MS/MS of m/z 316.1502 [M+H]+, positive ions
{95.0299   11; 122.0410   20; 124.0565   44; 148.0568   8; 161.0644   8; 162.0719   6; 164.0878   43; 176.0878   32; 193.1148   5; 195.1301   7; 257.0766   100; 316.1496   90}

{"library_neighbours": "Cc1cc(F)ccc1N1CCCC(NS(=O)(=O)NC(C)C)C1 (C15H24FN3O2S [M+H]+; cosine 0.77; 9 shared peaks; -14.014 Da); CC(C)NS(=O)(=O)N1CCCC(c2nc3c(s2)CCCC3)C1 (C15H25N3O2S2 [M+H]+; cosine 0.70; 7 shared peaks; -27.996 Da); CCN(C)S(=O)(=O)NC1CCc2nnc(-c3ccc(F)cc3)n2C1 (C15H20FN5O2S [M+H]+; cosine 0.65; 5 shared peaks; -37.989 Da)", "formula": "C14H22FN3O2S", "fragments": "257.0766 C11H14FN2O2S+, 195.1301 C11H16FN2+, 176.0878 C11H11FN+, 164.0878 C10H11FN+, 148.0568 C9H7FN+, 124.0565 C7H7FN+, 122.0410 C7H5FN+, 95.0299 C6H4F+", "name": "({[1-(4-fluorophenyl)pyrrolidin-3-yl]methyl}sulfamoyl)(propyl)amine", "smiles": "CCCNS(=O)(=O)NCC1CCN(c2ccc(F)cc2)C1", "instrument": "Bruker timsTOF Pro 2", "collision_energy": "stepped 20/40/60 eV", "ccs": "174.1"}
